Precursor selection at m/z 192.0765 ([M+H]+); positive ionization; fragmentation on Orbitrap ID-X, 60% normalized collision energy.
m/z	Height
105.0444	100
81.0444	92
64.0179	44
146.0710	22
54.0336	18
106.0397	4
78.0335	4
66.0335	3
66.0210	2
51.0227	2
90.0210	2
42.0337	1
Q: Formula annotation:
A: C9H9N3O2
Q: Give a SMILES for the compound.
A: Cc1cc(C(=O)O)n2nc(C)cc2n1
